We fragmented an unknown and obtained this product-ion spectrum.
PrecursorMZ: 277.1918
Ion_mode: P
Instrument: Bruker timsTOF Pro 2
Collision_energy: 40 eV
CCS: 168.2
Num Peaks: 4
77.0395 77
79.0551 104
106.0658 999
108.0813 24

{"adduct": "[M+H]+", "neutral_mass": "276.1838", "precursor_ion": "C16H25N2O2+", "fragments": "106.0658 C7H8N+, 79.0551 C6H7+, 77.0395 C6H5+", "formula": "C16H24N2O2", "rdbe": "6", "groups": "ester, methoxy, secondary amine, pyridine", "smiles": "COC(=O)C1(CNCc2cccnc2C)CCCCC1"}
